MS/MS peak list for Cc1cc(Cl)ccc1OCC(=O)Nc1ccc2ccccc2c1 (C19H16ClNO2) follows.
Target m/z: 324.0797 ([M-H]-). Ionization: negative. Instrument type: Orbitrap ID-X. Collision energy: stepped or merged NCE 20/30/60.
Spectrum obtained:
141.0106 999 C7H6ClO-
143.0496 141
266.0736 362 C17H13ClN-
324.0788 425 C19H15ClNO2-
